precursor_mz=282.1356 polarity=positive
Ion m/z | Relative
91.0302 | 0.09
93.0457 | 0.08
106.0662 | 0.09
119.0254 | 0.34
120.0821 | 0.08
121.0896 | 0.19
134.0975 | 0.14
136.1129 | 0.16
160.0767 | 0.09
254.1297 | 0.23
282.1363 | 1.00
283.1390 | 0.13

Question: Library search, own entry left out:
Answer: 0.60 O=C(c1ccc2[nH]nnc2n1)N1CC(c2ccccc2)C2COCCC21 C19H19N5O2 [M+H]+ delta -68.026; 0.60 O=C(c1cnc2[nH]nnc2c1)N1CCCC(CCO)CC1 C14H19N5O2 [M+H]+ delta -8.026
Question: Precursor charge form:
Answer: [M+H]+
Question: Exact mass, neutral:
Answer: 281.1277
Question: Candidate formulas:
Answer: C15H15N5O (+2.4 ppm), C7H16F5N5O (+2.9 ppm), C14H20ClN3O (-4.1 ppm); 17 CHNOPSFCl formulas within 10 ppm
Question: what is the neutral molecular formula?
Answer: C15H15N5O
Question: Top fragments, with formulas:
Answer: 160.0767 C10H10NO+, 136.1129 C9H14N+, 134.0975 C9H12N+, 121.0896 C8H11N+, 120.0821 C8H10N+
Question: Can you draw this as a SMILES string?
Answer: Cc1cc(C)c(NC(=O)c2cnc3[nH]nnc3c2)c(C)c1
Question: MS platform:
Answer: Bruker timsTOF Pro 2
Question: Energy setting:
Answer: 20/40/60 eV combined
Question: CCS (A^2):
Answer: 168.8
